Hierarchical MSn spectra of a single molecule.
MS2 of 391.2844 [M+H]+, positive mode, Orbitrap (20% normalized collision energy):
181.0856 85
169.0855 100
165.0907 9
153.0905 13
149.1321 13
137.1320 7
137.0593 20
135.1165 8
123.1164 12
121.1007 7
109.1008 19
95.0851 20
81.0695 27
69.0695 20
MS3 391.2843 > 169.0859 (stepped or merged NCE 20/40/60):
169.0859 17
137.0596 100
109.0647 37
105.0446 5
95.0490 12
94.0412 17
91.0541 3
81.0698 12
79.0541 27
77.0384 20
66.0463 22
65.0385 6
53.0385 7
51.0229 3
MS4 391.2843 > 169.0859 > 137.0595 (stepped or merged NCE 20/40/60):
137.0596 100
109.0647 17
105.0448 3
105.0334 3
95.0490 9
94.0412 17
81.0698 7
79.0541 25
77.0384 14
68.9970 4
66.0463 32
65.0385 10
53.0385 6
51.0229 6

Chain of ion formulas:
C24H39O4+ -(C15H26O)-> C9H13O3+ -(CH4O)-> C8H9O2+
- what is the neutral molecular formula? C24H38O4
- Structural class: Lipids and lipid-like molecules > Prenol lipids
- Output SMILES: COC1=C(OC)C(O)C(CC=C(C)CCC=C(C)CCC=C(C)C)C(C)C1=O
- So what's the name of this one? antroquinonol
- From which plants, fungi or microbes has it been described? Taiwanofungus camphoratus
